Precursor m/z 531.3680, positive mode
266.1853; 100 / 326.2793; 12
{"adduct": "[2M+H]+", "formula": "C14H23N3O2", "fragments": "266.1853 C14H24N3O2+", "rdbe": "5", "instrument": "Bruker timsTOF Pro 2", "collision_energy": "20 eV"}
